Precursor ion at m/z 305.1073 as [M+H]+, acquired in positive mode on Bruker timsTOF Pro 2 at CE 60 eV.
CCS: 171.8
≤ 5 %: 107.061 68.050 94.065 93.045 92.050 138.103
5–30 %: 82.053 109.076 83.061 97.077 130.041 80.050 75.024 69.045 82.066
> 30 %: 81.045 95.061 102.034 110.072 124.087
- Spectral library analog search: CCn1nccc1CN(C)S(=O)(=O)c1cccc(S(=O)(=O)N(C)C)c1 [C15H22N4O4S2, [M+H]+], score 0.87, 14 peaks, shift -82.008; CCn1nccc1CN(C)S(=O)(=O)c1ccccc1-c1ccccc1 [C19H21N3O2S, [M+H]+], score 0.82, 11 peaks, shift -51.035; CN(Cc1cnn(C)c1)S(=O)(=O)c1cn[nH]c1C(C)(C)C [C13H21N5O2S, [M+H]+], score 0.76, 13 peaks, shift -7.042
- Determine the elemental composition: C14H16N4O2S
- Exercise: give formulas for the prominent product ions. 124.087 C6H10N3+; 110.072 C5H8N3+; 109.076 C6H9N2+; 102.034 C7H4N+; 95.061 C5H7N2+; 83.061 C4H7N2+; 82.053 C4H6N2+; 81.045 C4H5N2+
- Which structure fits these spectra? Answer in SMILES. CCn1nccc1CN(C)S(=O)(=O)c1cccc(C#N)c1
